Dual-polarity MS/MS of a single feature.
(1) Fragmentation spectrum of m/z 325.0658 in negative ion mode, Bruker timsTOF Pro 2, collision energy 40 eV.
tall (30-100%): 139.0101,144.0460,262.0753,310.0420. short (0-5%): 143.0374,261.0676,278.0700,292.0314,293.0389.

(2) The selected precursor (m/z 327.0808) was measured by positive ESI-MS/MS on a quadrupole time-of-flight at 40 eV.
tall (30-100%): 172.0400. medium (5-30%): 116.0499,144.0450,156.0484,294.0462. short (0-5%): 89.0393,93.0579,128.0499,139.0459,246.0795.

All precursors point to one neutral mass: 326.0731 from 325.0658 as [M-H]-, 326.0735 from 327.0808 as [M+H]+.
Elemental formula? C17H14N2O3S
Can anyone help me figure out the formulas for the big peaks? from the [M-H]- precursor, 310.0420 C16H10N2O3S-; 293.0389 C16H9N2O2S-; 262.0753 C16H10N2O2-; 144.0460 C9H6NO-; 139.0101 C6H5NOS-
SMILES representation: CS(=O)c1cccc(NC(=O)c2c[nH]c3ccccc3c2=O)c1
